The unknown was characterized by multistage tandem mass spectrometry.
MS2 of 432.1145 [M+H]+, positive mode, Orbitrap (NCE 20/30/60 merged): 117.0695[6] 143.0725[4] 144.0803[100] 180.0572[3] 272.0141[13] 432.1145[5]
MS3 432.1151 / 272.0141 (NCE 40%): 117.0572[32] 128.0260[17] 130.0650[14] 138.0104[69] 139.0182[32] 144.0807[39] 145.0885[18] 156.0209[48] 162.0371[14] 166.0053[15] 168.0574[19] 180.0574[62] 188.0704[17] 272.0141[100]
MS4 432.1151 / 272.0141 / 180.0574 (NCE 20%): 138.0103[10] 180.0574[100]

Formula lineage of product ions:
C21H23ClN3O3S+, minus C10H12N2 gives C11H11ClNO3S+, minus CO3S gives C10H11ClN+
formula	C21H22ClN3O3S
class	Benzene and substituted derivatives / Sulfanilides
smiles	O=C(NCCc1c[nH]c2ccccc12)c1ccc(Cl)c(N2CCCCS2(=O)=O)c1
